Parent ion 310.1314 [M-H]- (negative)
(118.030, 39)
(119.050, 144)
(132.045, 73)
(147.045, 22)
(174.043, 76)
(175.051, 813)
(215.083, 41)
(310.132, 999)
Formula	C16H17N5O2
Groups	amide, benzene ring
Name	2-(1,2-benzoxazol-3-yl)-N-{3-methyl-5H,6H,7H,8H-[1,2,4]triazolo[4,3-a]pyridin-6-yl}acetamide
Smiles	n12c(C)nnc1CCC(NC(=O)Cc1noc3ccccc13)C2
Instrument	Bruker timsTOF Pro 2
Collision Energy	20/40/60 eV combined
Ccs	174.5
